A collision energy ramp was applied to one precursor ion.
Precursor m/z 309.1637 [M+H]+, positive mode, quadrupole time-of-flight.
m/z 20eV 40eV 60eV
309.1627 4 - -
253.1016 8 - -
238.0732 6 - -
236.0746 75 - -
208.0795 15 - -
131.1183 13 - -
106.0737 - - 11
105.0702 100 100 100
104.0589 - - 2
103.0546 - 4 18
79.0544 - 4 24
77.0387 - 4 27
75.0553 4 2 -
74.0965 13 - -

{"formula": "C16H24N2O2S", "smiles": "Cc1cccc(CSCC(=O)NCC(=O)NC(C)(C)C)c1"}
